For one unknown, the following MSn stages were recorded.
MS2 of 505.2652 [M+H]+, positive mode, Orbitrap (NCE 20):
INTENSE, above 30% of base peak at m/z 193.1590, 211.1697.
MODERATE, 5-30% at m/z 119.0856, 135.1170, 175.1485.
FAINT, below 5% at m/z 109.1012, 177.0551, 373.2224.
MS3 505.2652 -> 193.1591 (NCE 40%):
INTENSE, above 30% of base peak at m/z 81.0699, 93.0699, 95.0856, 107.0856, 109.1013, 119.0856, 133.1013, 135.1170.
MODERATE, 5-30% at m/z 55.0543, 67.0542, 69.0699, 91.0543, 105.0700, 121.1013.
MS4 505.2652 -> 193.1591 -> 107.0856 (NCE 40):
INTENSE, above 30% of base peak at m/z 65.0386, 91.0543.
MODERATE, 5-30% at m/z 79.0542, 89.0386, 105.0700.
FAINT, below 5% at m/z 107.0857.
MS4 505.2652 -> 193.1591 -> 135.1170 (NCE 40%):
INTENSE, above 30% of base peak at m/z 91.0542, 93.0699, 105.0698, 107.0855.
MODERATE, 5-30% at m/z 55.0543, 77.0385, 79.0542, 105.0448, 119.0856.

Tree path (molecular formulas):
C24H41O11+ -(C11H20O10)-> C13H21O+ -(C5H10O)-> C8H11+
C24H41O11+ -(C11H20O10)-> C13H21O+ -(C3H6O)-> C10H15+
1. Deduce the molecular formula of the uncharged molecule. C24H40O11
2. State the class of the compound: Fatty Acyls / Fatty acyl glycosides
3. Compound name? 2-Cyclohexen-1-one, 3,5,5-trimethyl-4-(3-((6-O-beta-D-xylopyranosyl-beta-D-glucopyranosyl)oxy)butyl)-
4. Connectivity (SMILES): CC1=CC(=O)CC(C)(C)C1CCC(C)OC1OC(COC2OCC(O)C(O)C2O)C(O)C(O)C1O
